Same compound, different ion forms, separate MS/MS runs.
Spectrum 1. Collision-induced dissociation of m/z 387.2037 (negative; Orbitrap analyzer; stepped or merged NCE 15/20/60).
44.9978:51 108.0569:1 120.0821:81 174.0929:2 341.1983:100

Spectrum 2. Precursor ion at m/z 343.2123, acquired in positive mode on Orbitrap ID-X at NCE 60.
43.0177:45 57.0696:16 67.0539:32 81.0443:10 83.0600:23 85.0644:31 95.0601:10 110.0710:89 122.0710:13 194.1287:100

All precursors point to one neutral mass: 342.2055 from 387.2037 as [M+HCOO]-, 342.2050 from 343.2123 as [M+H]+.
1. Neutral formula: C19H26N4O2
2. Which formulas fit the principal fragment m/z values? from the [M+H]+ precursor, 194.1287 C10H16N3O+, 110.0710 C5H8N3+, 85.0644 C5H9O+, 67.0539 C5H7+, 43.0177 C2H3O+
3. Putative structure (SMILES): C1(Cn2cc(NC(C)C(=O)Nc3ccc(C)c(C)c3)cn2)CCCO1
